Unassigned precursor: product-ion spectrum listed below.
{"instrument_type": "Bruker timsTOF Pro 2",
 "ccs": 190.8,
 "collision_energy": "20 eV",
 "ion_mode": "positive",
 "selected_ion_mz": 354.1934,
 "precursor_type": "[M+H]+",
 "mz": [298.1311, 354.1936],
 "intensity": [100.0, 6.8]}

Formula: C19H23N5O2
Smiles: c12nc(N3CCOC(c4ccccc4)C3)[nH]c(=O)c1cnn2C(C)(C)C
